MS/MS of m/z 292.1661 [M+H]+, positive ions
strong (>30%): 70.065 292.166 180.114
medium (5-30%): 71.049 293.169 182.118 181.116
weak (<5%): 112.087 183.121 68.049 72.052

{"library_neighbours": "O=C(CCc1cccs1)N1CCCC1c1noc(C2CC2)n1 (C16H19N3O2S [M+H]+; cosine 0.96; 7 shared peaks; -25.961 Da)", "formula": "C15H21N3O3", "fragments": "182.118 C10H16NO2+; 180.114 C9H14N3O+; 112.087 C5H10N3+; 71.049 C4H7O+; 70.065 C4H8N+", "diagnostic_ions": "70.065 = pyrrolinium (proline/pyrrolidine immonium)", "smiles": "C1CCOC1CC(=O)N1CCCC1c1noc(C2CC2)n1", "instrument": "Bruker timsTOF Pro 2", "collision_energy": "stepped 20/40/60 eV", "ccs": "167.9"}
